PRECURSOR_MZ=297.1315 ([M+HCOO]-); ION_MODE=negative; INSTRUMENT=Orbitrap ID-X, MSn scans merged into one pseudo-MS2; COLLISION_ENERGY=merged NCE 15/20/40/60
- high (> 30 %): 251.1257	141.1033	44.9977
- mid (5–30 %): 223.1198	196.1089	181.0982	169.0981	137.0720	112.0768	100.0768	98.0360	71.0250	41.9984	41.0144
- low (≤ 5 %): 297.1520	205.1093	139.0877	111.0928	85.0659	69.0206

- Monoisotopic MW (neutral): 252.1335
- Top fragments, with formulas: 251.1257 C10H15N6O2-, 141.1033 C7H13N2O-, 112.0768 C6H10NO-
- What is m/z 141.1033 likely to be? C7H13N2O-
- What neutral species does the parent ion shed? CH2O2 (formic acid from the adduct) to 251.1257
- Substructure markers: 41.9984 = cyanate
- State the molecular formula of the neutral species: C10H16N6O2
- Which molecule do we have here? 3-(propan-2-yl)-4-[2-(1H-1,2,3,4-tetrazol-1-yl)acetyl]piperazin-2-one
- Any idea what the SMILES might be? CC(C)C1C(=O)NCCN1C(=O)Cn1cnnn1
